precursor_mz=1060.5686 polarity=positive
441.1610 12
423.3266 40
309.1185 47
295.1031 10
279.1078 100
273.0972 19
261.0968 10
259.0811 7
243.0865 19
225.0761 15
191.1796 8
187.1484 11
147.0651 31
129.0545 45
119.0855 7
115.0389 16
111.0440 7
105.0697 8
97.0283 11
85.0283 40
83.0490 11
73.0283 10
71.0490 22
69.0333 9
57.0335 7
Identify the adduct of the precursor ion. [M+NH4]+. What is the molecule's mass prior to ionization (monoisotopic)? 1042.5349. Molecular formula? C52H82O21. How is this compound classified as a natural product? Terpenoids; Triterpenoids. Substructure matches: ester; alcohol; glycoside. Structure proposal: C1(OC(=O)C23CCC(=C)CC2C2=CCC4C5(C)CCC(OC6OC(CO)C(OC7OC(C)C(O)C(O)C7O)C(OC7OCC(O)C(O)C7O)C6O)C(C)(C)C5CCC4(C)C2(C)CC3)OC(CO)C(O)C(O)C1O. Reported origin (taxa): Euptelea polyandra. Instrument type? Orbitrap ID-X, MSn scans merged into one pseudo-MS2. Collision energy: NCE 15/20/40/60 merged.
